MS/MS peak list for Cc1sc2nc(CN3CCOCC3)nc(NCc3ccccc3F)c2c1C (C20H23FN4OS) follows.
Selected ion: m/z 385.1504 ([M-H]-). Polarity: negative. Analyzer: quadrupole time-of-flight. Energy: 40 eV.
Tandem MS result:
385.151 [100] C20H22FN4OS-
365.142 [17] C20H21N4OS-
299.091 [11]
278.075 [20] C16H12N3S-
176.039 [13]
176.027 [27]
95.036 [10]
95.030 [72] C6H4F-
